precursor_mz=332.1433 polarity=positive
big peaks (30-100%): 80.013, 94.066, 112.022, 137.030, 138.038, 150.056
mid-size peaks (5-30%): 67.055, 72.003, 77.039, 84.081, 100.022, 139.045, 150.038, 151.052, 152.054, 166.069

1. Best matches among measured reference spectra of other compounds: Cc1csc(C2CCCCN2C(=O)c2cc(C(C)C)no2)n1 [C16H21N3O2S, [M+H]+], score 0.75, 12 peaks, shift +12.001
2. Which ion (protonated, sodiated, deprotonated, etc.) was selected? [M+H]+
3. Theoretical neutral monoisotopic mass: 331.1354
4. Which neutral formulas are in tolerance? C10H21N9S2 (-0.3 ppm), C17H21N3O2S (+1.7 ppm), C12H16F3N7O (-2.5 ppm), C9H20ClF2N7O2 (+7.6 ppm); 53 CHNOPSFCl formulas within 10 ppm
5. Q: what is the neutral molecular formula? C17H21N3O2S
6. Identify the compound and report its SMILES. C1CCN(C(=O)c2onc3c2CCCC3)C(c2nc(C)cs2)C1
7. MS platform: Bruker timsTOF Pro 2
8. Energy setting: 60 eV
9. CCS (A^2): 179.0
